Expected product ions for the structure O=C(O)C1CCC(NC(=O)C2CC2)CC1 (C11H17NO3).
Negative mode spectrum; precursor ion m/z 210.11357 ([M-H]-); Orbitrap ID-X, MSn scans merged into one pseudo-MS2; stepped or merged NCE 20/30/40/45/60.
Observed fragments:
Ion m/z	Relative
41.99812	7
84.04499	14
125.06027	7
166.12331	17
210.11295	100
